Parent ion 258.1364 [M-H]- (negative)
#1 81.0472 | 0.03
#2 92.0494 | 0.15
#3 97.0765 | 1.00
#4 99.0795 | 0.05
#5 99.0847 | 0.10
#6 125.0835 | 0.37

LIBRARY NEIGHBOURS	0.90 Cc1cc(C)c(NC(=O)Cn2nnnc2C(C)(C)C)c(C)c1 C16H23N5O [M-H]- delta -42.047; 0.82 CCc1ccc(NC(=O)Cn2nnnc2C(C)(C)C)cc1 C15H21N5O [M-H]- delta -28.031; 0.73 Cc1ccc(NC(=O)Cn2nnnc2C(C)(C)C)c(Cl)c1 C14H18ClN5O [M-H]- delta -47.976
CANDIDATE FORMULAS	C13H17N5O (+1.4 ppm), C10H18FN5O2 (-3.0 ppm), C12H21NO5 (+6.6 ppm); 8 CHNOPSFCl formulas within 10 ppm
FORMULA	C13H17N5O
RDBE	8
SMILES	CC(C)(C)c1nnnn1CC(=O)Nc1ccccc1
INSTRUMENT	Bruker timsTOF Pro 2
COLLISION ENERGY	60 eV
CCS	193.1
